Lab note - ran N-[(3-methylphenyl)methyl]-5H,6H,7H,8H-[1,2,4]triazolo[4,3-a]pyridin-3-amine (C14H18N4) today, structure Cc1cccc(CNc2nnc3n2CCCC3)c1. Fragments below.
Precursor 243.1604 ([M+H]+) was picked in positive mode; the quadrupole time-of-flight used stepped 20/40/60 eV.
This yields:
mz | 105.0701 | 243.1611 | 77.0386 | 79.0543 | 103.0544
INTENSITY | 100 | 97 | 27 | 19 | 13
annotation | C8H9+ | C14H19N4+ | C6H5+ | C6H7+ | C8H7+
CCS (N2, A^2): 157.4
